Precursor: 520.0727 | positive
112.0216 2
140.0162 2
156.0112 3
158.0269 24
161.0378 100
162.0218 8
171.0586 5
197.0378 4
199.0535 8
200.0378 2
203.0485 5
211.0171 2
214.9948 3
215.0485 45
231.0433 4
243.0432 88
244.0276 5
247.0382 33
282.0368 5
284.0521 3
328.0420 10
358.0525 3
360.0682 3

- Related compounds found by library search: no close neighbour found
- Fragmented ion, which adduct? [M+H]+
- Chemical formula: C16H21N7O7S3
- Mass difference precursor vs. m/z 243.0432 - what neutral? C7H11N5O3S2
- Deduced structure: OC(=O)C1=C(CSc2nnnn2C)CSC2N1C(=O)C2(NC(=O)CSCC(N)C(=O)O)OC
- Identified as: Cefminox
- Instrument: Orbitrap ID-X
- Energy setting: NCE 20%
